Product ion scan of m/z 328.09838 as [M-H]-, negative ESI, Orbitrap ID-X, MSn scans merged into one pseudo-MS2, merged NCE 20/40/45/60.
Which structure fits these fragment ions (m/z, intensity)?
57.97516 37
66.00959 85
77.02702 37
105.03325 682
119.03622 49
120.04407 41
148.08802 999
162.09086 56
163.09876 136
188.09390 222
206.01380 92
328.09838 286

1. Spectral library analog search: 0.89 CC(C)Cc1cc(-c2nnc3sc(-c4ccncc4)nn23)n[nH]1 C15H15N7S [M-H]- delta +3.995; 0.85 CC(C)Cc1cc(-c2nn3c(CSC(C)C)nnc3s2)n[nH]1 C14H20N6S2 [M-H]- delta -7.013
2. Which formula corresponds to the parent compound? C14H15N7OS
3. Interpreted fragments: 206.01380 C7H4N5OS-
4. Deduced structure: Cc1cc(-c2nn3c(-c4cc(CC(C)C)[nH]n4)nnc3s2)no1
